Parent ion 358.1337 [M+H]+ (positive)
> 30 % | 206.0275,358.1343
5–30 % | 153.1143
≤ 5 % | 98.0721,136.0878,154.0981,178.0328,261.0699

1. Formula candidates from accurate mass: C17H19N5O2S (+1.3 ppm), C12H25FN3O4PS (-6.5 ppm), C12H22F6NO2P (-7.9 ppm); 77 CHNOPSFCl formulas within 10 ppm
2. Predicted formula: C17H19N5O2S
3. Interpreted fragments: 206.0275 C10H8NO2S+, 178.0328 C9H8NOS+, 153.1143 C7H13N4+, 98.0721 C4H8N3+
4. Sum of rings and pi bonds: 11
5. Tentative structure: Cc1nc(C)n(C2CN(C(=O)Cc3nc(-c4ccsc4)oc3C)C2)n1
6. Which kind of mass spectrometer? Bruker timsTOF Pro 2
7. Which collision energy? 20 eV
8. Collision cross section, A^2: 192.3
